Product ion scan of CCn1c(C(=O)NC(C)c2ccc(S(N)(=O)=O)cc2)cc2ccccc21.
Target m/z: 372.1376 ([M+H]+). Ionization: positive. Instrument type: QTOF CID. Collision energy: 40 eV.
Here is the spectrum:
103.055:19[C8H7+] 104.062:10[C8H8+] 105.070:9[C8H9+] 117.058:16[C8H7N+] 118.065:51[C8H8N+] 120.081:65[C8H10N+] 121.065:29 145.089:11[C10H11N+] 146.097:100[C10H12N+] 154.066:6[C11H8N+] 172.076:28[C11H10NO+] 184.043:44[C8H10NO2S+]
